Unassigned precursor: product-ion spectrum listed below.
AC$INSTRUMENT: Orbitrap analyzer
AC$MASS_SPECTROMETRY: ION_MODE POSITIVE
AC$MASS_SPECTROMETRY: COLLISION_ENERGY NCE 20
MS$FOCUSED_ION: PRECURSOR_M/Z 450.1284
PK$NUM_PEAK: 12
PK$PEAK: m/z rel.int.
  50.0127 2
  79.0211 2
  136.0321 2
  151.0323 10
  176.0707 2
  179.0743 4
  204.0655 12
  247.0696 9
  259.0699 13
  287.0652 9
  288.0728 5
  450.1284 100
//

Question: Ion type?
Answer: [M+H]+
Question: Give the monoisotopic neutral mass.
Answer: 449.1209
Question: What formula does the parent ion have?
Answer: C24H21FN3O3S+
Question: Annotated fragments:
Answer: 259.0699 C14H12FN2S+; 204.0655 C11H10NO3+; 151.0323 C7H7N2S+
Question: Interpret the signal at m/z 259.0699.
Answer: C14H12FN2S+
Question: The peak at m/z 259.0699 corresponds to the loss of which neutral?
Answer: C10H9NO3
Question: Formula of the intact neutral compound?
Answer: C24H20FN3O3S
Question: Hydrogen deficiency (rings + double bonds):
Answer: 16
Question: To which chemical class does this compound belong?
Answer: Organoheterocyclic compounds > Isoquinolines and derivatives > Isoquinolones and derivatives
Question: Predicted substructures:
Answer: amide; lactam; benzene ring; thiophene; aryl fluoride
Question: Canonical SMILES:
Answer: O=C1NCCc2c(OCC(=O)N3N=C(c4cccs4)CC3c3ccc(F)cc3)cccc21
